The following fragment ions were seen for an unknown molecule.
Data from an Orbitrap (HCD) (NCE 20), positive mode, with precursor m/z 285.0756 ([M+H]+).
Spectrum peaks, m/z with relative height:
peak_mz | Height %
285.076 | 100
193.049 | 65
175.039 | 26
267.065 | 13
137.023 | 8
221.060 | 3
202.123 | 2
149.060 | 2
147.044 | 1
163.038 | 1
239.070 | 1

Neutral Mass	284.0685
Precursor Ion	C16H13O5+
Fragments	267.065 C16H11O4+, 193.049 C10H9O4+, 175.039 C10H7O3+, 137.023 C7H5O3+
Neutral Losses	H2O (water) to 267.065
Formula	C16H12O5
Rdbe	11
Class	Phenylpropanoids and polyketides / Homoisoflavonoids
Np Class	Shikimates and Phenylpropanoids; Flavonoids; Aurones
Groups	ketone; phenol; benzene ring
Name	Sappanone a
Smiles	O=C1C(=Cc2ccc(O)c(O)c2)COc2cc(O)ccc21
Main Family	Fabaceae
